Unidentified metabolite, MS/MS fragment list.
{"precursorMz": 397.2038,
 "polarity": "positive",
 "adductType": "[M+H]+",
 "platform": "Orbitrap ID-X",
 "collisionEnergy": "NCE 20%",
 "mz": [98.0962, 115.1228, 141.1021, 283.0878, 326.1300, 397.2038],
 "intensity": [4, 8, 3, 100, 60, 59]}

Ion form [M+H]+; neutral M computed as 397.2038 - 1.0073 = 396.1965.
42 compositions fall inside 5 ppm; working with C22H25FN4O2 (+0.9 ppm; RDBE 12).
Consistent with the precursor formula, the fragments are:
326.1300 C18H17FN3O2+, loss of pyrrolidine (C4H9N)
283.0878 C16H12FN2O2+, loss of C6H14N2
115.1228 C6H15N2+, loss of C16H11FN2O2
98.0962 C6H12N+, loss of C16H14FN3O2
Substructures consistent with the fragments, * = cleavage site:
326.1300 *CCNC(=O)c1c(C)[nH]c(C=C2C(=O)Nc3ccc(F)cc32)c1C
283.0878 *C(=O)c1c(C)[nH]c(C=C2C(=O)Nc3ccc(F)cc32)c1C
115.1228 *NCCN1CCCC1
98.0962 *CCN1CCCC1
Thus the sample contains Toceranib (C22H25FN4O2), drawn as Cc1[nH]c(C=C2C(=O)Nc3ccc(F)cc32)c(C)c1C(=O)NCCN1CCCC1.
